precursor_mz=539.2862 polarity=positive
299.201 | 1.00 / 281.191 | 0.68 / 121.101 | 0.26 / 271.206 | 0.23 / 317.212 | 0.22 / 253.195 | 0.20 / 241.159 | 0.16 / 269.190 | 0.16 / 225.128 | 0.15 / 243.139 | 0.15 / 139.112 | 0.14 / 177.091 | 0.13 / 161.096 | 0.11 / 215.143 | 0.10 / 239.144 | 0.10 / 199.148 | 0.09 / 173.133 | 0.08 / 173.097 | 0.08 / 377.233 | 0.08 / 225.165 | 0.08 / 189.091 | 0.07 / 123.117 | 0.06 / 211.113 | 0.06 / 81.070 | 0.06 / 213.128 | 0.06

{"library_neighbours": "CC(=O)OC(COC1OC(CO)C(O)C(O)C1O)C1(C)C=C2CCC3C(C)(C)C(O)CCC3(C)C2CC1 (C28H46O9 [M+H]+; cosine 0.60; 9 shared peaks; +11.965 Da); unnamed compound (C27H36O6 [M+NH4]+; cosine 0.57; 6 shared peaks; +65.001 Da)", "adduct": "[M+H]+", "formula": "C28H42O10", "smiles": "CC(=O)OC12CC(C)C(O)C1C=C(COC1OC(CO)C(O)C(O)C1O)CCC1C(C=C(C)C2=O)C1(C)C", "instrument": "Orbitrap ID-X", "collision_energy": "NCE 20"}
